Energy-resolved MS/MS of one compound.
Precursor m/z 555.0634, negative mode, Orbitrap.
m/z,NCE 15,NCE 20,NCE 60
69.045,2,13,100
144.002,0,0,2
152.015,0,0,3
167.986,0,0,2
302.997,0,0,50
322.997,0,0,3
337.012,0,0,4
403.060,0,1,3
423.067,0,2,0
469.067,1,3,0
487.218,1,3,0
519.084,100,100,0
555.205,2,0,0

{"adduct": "[M+Cl]-", "formula": "C21H18ClF5N4O4", "smiles": "n1(CC)c(CO)nn(-c2cc(OC(C)C(F)(F)F)c(C(=O)Nc3c(F)cccc3Cl)cc2F)c1=O"}
